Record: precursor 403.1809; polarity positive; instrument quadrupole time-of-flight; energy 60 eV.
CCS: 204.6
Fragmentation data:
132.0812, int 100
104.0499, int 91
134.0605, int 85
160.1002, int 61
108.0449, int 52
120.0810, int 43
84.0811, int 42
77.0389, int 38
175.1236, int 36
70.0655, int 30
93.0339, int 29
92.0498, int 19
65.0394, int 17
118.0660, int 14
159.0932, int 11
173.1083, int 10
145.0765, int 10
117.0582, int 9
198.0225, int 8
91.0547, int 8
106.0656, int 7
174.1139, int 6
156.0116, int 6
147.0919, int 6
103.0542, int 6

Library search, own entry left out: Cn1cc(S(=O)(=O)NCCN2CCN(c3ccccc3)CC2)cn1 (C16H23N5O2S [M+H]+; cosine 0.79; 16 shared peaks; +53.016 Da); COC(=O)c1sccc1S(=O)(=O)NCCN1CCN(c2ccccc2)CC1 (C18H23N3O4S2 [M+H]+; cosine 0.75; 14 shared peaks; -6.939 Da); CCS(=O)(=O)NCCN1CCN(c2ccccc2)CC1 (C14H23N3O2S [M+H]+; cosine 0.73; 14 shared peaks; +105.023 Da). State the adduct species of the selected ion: [M+H]+. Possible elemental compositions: C17H27FN4O4S (-0.2 ppm), C13H32ClN6O2PS (+0.7 ppm), C20H26N4O3S (+2.6 ppm), C18H28F5O2P (-2.7 ppm), C15H32FN2O5PS (-4.3 ppm); 121 CHNOPSFCl formulas within 10 ppm. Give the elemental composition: C20H26N4O3S. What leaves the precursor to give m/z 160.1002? C10H15N2O3S. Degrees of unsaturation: 10. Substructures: amide; tertiary amine; aniline nitrogen; sulfonamide; benzene ring; piperazine. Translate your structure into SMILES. CC(=O)Nc1ccc(S(=O)(=O)NCCN2CCN(c3ccccc3)CC2)cc1.
